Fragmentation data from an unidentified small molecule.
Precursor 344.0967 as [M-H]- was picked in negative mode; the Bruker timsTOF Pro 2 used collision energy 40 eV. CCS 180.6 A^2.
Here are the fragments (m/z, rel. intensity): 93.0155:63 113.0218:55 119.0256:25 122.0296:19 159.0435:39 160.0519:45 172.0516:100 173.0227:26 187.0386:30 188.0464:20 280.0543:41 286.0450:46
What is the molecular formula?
C16H13F2N5O2
Name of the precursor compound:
2,4-difluoro-N-[4-methoxy-3-(5-methyl-1H-1,2,3,4-tetrazol-1-yl)phenyl]benzamide
Canonical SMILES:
COc1ccc(NC(=O)c2ccc(F)cc2F)cc1-n1nnnc1C
